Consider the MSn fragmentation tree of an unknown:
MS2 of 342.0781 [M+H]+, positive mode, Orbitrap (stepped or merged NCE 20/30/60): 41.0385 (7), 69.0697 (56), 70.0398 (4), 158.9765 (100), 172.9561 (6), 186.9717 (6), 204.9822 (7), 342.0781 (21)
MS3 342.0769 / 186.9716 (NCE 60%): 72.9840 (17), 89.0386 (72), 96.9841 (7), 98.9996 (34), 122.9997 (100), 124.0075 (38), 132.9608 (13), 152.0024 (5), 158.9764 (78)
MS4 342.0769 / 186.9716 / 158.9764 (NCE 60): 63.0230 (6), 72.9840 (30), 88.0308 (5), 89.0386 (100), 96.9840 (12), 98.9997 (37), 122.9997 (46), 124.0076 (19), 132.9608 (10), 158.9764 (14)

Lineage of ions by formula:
C15H18Cl2N3O2+, minus C7H13N3O gives C8H5Cl2O+, minus CO gives C7H5Cl2+
formula: C15H17Cl2N3O2
class: Benzene and substituted derivatives / Halobenzenes
name: Propiconazole
smiles: CCCC1COC(Cn2cncn2)(c2ccc(Cl)cc2Cl)O1
